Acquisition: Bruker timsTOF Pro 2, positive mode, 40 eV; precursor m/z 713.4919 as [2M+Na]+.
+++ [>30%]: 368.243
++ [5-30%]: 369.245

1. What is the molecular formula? C19H31N5O
2. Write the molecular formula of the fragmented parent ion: C38H62N10NaO2+
3. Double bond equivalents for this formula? 7
